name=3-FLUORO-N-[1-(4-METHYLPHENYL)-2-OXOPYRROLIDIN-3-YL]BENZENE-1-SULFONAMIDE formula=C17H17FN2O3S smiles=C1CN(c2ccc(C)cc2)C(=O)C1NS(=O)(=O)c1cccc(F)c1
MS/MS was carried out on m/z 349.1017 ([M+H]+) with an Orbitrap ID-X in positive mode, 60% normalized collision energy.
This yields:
strong (>30%): 119.0725 120.0803
medium (5-30%): 91.0538 107.0725 113.0393 115.0008 118.0647 123.0348 133.0882 142.9957 144.0803 146.0959
